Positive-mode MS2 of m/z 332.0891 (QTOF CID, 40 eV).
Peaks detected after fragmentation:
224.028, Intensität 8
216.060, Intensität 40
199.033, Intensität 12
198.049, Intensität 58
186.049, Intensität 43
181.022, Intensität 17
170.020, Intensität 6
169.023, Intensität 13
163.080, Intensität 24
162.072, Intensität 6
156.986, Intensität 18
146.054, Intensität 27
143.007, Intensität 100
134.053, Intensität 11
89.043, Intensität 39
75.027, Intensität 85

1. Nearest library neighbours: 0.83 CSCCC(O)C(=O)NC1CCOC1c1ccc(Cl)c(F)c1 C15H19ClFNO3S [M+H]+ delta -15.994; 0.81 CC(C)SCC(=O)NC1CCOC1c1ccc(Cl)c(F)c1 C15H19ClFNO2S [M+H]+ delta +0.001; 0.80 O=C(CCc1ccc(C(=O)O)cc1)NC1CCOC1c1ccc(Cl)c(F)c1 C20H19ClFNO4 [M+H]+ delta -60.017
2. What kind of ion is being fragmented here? [M+H]+
3. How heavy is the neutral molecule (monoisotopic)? 331.0809
4. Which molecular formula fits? C15H19ClFNO2S
5. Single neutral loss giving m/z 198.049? C5H10O2S
6. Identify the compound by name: rac-N-[(2R,3S)-2-(4-chloro-3-fluorophenyl)oxolan-3-yl]-3-(methylsulfanyl)butanamide
7. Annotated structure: CSC(C)CC(=O)NC1CCOC1c1ccc(Cl)c(F)c1
